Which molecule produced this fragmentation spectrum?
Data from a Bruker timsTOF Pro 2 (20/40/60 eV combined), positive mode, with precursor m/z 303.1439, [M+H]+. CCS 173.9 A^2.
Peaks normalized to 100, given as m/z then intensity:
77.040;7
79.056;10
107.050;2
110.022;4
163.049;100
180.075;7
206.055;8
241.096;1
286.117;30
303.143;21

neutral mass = 302.1354
neutral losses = H3N (ammonia) to 286.117
formula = C13H17F3N4O
rdbe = 6
smiles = Cn1nc(CNC(=O)C2CC(N)C3CC23)cc1C(F)(F)F
